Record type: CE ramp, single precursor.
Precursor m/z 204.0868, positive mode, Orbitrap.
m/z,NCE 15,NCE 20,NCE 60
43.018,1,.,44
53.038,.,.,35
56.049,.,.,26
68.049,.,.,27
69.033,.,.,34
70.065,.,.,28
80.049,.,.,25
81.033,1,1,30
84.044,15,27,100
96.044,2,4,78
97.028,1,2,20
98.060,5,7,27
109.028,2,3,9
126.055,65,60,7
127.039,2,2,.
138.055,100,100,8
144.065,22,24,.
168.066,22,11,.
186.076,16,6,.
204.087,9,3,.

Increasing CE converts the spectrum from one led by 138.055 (C7H8NO2+) to one led by 84.044 (C4H6NO+).
adduct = [M+H-H2O]+
fragments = 186.076 C8H12NO4+, 168.066 C8H10NO3+, 144.065 C6H10NO3+, 138.055 C7H8NO2+, 126.055 C6H8NO2+, 98.060 C5H8NO+, 97.028 C5H5O2+, 96.044 C5H6NO+
formula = C8H15NO6
smiles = CC(=O)NC1C(O)OC(CO)C(O)C1O
reported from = Homo sapiens, Escherichia coli, Caenorhabditis elegans
